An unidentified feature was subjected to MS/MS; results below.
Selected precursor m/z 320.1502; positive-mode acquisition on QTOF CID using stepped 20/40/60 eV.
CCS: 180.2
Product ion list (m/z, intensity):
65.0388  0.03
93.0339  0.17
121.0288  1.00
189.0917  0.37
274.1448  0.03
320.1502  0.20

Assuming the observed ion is [M+H]+, M is 320.1502 - 1.0073 = 319.1429 Da.
The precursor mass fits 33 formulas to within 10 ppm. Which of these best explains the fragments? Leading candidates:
C17H21NO5 +3.0 ppm, 100%
C15H18FN5O2 -4.8 ppm, 98%
C11H22N5O4P +6.2 ppm, 98%
Candidate C17H21NO5 preferred (+3.0 ppm, RDBE 8); candidates such as C15H18FN5O2 achieve the same coverage only with more heteroatom kinds.
Fragments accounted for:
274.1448 C16H20NO3+, loss of formic acid (or H2O + CO) (CH2O2)
189.0917 C12H13O2+, loss of C5H9NO3
121.0288 C7H5O2+, loss of C10H17NO3
93.0339 C6H5O+, loss of C11H17NO4
Candidate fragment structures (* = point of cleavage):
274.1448 *C1CN(C(=O)c2ccc(OC3CCCC3)cc2)CCO1
189.0917 *C(=O)c1ccc(OC2CCCC2)cc1
121.0288 *Oc1ccc(C(*)=O)cc1
93.0339 *Oc1ccc(*)cc1
Formula C17H21NO5 - structure O=C(O)C1CN(C(=O)c2ccc(OC3CCCC3)cc2)CCO1.
